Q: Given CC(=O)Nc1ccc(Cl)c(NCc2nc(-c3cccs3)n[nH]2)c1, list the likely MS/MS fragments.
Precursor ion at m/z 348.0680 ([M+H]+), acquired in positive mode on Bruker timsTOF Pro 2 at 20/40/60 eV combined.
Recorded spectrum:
mz,intensity,formula
108.0684,24,
109.0110,33,
110.0062,64,
142.0297,8,C9H4NO+
143.0376,29,C6H8ClN2+
152.0285,40,C6H6N3S+
155.0375,14,C7H8ClN2+
164.0283,100,C7H6N3S+
185.0483,54,C8H10ClN2O+
197.0481,10,C9H10ClN2O+
306.0580,37,C13H13ClN5S+
330.0577,8,C15H13ClN5S+
348.0686,44,C15H15ClN5OS+
